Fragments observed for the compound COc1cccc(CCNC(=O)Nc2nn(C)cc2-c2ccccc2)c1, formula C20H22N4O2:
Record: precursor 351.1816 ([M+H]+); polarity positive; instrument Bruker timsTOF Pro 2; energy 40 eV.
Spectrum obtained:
{"data": [[77.0387, 3], [79.0545, 6], [103.0547, 6], [105.0704, 28], [117.0577, 2], [120.0574, 5], [130.0661, 4], [132.0814, 3], [133.0764, 2], [135.0811, 100], [157.0766, 5], [158.0607, 2], [174.1032, 13], [182.0717, 7], [200.0825, 32]]}
